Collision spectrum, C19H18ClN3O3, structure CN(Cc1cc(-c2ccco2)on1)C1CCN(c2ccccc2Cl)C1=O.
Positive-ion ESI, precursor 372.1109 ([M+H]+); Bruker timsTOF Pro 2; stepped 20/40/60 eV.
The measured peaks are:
72.0825; 7 (C4H10N+) / 138.0115; 11 (C7H5ClN+) / 140.0274; 10 (C7H7ClN+) / 194.0378; 4 (C10H9ClNO+) / 205.0981; 20 / 209.0849; 21 (C11H14ClN2+) / 237.0801; 100 (C12H14ClN2O+) / 372.1121; 6 (C19H19ClN3O3+)
Ion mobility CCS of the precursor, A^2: 187.0
